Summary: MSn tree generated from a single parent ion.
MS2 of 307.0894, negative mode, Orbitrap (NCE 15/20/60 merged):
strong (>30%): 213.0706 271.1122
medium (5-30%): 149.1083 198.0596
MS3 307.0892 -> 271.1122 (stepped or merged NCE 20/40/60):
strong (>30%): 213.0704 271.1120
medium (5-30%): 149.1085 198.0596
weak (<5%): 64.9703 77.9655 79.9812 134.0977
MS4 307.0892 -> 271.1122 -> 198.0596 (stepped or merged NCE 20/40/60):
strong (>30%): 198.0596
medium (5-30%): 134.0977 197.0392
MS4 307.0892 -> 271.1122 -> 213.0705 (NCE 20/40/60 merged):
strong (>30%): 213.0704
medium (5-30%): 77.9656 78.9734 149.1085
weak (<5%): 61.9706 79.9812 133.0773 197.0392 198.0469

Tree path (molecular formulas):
C12H20ClN2O3S- -(ClH)-> C12H19N2O3S- -(C3H7NO)-> C9H12NO2S-
C12H20ClN2O3S- -(ClH)-> C12H19N2O3S- -(C3H6O)-> C9H13N2O2S-
{"adduct": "[M+Cl]-", "formula": "C12H20N2O3S", "smiles": "CC(O)CNS(=O)(=O)c1ccc(C(C)(C)C)nc1"}
